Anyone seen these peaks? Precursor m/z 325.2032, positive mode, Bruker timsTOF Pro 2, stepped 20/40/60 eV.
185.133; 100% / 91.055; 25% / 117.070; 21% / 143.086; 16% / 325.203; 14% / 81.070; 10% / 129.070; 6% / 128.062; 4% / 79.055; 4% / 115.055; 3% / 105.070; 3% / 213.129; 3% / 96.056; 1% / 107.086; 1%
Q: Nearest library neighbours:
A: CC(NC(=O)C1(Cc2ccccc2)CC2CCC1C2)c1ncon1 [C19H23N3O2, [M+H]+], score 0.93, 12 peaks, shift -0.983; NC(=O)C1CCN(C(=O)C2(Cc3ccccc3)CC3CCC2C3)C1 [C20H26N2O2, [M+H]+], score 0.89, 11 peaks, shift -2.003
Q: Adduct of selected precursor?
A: [M+H]+
Q: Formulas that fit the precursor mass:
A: C19H24N4O (+2.8 ppm), C12H21FN10 (+7.6 ppm), C13H29ClN4O3 (+9.6 ppm); 23 CHNOPSFCl formulas within 10 ppm
Q: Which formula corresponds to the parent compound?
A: C19H24N4O
Q: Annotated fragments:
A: 185.133 C14H17+, 117.070 C9H9+, 91.055 C7H7+
Q: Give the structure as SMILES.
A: CC(NC(=O)C1(Cc2ccccc2)CC2CCC1C2)c1nc[nH]n1
Q: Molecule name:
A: 2-benzyl-N-[1-(1H-1,2,4-triazol-3-yl)ethyl]bicyclo[2.2.1]heptane-2-carboxamide
